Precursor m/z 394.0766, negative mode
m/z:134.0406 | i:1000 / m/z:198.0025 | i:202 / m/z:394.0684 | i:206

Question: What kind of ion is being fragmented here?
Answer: [M+Cl]-
Question: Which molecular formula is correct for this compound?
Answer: C15H22ClN3O3S
Question: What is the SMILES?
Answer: CCN1CCN(C(=O)NCCS(=O)(=O)c2ccc(Cl)cc2)CC1
Question: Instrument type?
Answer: Orbitrap ID-X
Question: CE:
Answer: 20% (normalized)
